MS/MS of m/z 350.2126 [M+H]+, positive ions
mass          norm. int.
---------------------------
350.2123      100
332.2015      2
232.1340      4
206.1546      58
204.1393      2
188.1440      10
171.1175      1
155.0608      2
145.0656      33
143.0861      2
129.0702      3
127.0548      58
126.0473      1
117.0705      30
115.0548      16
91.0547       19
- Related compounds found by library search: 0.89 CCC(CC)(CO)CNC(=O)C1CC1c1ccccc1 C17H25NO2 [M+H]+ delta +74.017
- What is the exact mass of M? 349.2042
- Suggest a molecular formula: C23H27NO2
- In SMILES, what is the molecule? O=C(C1CC1c1ccccc1)N1CCC(CO)(Cc2ccccc2)CC1
- Instrument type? Bruker timsTOF Pro 2
- Collision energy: stepped 20/40/60 eV
- Collision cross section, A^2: 186.9
